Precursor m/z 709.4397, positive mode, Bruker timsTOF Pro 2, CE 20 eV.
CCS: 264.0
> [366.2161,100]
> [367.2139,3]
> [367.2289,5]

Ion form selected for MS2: [2M+Na]+. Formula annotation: C20H29N3O2. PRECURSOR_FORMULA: C40H58N6NaO4+.
